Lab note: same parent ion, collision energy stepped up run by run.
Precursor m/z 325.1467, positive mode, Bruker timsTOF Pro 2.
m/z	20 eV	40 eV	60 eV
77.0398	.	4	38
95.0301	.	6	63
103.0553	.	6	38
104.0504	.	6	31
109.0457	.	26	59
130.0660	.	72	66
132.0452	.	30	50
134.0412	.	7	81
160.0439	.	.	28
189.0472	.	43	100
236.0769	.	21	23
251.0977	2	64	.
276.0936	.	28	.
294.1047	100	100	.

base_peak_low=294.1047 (C17H13FN3O+); base_peak_high=189.0472 (C10H6FN2O+)
adduct: [M+H]+
formula: C18H17FN4O
name: 1-(4-fluorophenyl)-N-{3-[(methylamino)methyl]phenyl}-1H-pyrazole-3-carboxamide
smiles: CNCc1cccc(NC(=O)c2ccn(-c3ccc(F)cc3)n2)c1
